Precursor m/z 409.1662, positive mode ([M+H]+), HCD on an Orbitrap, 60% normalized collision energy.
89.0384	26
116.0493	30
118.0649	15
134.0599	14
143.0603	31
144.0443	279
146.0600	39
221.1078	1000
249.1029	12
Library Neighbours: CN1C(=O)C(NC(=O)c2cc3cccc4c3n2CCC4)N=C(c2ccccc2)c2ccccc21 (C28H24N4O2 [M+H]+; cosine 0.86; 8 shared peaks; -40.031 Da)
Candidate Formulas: C18H25F4N2O2P (-0.1 ppm), C25H20N4O2 (+0.7 ppm), C11H26F2N6O6S (-3.3 ppm), C24H25ClN2O2 (-3.8 ppm), C12H31Cl2N6O3P (+4.1 ppm); 81 CHNOPSFCl formulas within 5 ppm
Formula: C25H20N4O2
Class: Organic acids and derivatives > Carboxylic acids and derivatives > Amino acids, peptides, and analogues
Groups: amide; lactam; benzene ring; indole
Smiles: CN1C(=O)C(NC(=O)c2cc3ccccc3[nH]2)N=C(c2ccccc2)c2ccccc21
Name: Devazepide
